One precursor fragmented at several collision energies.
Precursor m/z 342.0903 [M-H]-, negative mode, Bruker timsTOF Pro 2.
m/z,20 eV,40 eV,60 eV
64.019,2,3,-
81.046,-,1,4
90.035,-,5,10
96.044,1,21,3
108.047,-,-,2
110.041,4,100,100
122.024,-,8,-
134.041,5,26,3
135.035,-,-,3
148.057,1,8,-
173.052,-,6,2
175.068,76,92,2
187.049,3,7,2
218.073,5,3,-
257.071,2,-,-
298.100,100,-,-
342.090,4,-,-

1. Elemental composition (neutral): C17H14FN3O4
2. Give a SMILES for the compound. Cc1c(C(=O)NCc2ccc(C(=O)O)o2)cnn1-c1ccc(F)cc1
